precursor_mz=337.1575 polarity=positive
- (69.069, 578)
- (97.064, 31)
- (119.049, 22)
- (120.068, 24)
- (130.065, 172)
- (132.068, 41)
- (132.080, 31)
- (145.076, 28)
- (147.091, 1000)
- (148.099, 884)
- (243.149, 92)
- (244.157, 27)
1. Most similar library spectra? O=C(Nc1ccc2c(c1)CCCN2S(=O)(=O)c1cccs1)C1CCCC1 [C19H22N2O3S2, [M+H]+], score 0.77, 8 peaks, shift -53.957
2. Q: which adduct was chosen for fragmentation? [M+H]+
3. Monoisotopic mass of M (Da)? 336.1508
4. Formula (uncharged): C17H24N2O3S
5. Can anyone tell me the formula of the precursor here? C17H25N2O3S+
6. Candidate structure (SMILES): C1(C(=O)Nc2ccc3c(c2)N(S(=O)(=O)CC)CCC3)CCCC1
7. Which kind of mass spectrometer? Orbitrap ID-X
8. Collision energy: NCE 60
